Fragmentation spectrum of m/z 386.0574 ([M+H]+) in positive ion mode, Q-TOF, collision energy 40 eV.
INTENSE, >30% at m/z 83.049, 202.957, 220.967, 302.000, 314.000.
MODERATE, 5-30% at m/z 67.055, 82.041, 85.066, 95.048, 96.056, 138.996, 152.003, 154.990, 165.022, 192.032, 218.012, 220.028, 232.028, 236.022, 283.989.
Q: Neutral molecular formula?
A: C15H16ClN3O5S
Q: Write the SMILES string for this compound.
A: O=C(O)c1ccc(S(=O)(=O)Nc2ccn(C3CCOCC3)n2)c(Cl)c1
